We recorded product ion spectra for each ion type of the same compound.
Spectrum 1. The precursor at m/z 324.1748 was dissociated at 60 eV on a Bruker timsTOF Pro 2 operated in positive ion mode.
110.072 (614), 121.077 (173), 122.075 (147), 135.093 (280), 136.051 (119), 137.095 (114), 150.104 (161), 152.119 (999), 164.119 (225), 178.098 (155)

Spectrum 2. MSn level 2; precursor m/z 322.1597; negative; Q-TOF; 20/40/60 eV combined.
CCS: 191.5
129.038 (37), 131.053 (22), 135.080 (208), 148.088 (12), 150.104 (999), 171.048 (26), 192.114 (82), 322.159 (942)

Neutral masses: 323.1675 from 324.1748 as [M+H]+, 323.1670 from 322.1597 as [M-H]-.
Formula: C16H25N3O2S
Exercise: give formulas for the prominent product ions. from the [M+H]+ precursor, 164.119 C9H14N3+, 152.119 C8H14N3+, 135.093 C8H11N2+, 121.077 C7H9N2+, 110.072 C5H8N3+
What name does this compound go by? N-(2-methyl-4,5,6,7-tetrahydro-2H-indazol-3-yl)-2-{[(oxan-2-yl)methyl]sulfanyl}acetamide
Structure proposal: Cn1nc2c(c1NC(=O)CSCC1CCCCO1)CCCC2
